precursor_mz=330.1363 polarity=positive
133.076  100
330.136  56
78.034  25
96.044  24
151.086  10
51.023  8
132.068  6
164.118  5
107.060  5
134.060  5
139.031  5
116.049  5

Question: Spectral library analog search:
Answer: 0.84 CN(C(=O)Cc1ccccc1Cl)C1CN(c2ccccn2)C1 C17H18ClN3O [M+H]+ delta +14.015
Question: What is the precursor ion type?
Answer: [M+H]+
Question: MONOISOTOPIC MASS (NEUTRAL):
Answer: 329.1295
Question: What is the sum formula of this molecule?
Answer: C18H20ClN3O
Question: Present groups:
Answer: amide, benzene ring, pyridine, aryl chloride
Question: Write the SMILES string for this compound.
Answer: CN(C(=O)CCc1cccc(Cl)c1)C1CN(c2ccccn2)C1
Question: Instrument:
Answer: Orbitrap ID-X, MSn scans merged into one pseudo-MS2
Question: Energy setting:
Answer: stepped or merged NCE 20/40/45/60
